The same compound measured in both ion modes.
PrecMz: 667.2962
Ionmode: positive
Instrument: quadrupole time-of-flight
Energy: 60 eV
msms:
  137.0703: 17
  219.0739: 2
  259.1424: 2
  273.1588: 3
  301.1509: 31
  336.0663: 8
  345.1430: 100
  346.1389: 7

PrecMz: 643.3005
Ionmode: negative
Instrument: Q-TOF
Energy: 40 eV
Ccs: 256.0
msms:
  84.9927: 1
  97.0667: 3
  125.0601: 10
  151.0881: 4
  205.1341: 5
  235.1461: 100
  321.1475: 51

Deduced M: 322.1535 from 667.2962 as [2M+Na]+; 322.1539 from 643.3005 as [2M-H]-.
formula: C16H22N2O5
fragments: from the [2M+Na]+ precursor, 345.1430 C16H22N2NaO5+, 273.1588 C16H21N2O2+, 137.0703 C7H9N2O+
smiles: O=C(O)c1cc(C2CCN(C(=O)CC3CCCCO3)CC2)no1
